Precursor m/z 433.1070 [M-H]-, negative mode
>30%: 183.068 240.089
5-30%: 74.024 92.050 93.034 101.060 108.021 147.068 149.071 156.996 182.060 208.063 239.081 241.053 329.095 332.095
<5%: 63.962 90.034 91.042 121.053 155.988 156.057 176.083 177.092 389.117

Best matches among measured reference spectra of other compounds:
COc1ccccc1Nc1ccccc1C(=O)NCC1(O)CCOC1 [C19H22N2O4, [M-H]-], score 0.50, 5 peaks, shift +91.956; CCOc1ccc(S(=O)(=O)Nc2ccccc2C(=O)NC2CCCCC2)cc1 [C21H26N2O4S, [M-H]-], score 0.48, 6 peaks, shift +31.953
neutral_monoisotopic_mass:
434.1148
Formula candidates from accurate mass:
C22H19N4O4P (-0.3 ppm), C20H22N2O7S (-1.1 ppm), C13H24F6N2O3S2 (+2.4 ppm), C19H12F2N10O (-4.8 ppm); 142 CHNOPSFCl formulas within 5 ppm
What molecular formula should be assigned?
C20H22N2O7S
What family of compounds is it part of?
Benzoic acids and derivatives
SMILES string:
CC(C)(C)C(=O)Oc1ccc(S(=O)(=O)Nc2ccccc2C(=O)NCC(=O)O)cc1
What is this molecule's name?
Sivelestat
MS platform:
Orbitrap ID-X
CE:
60% (normalized)
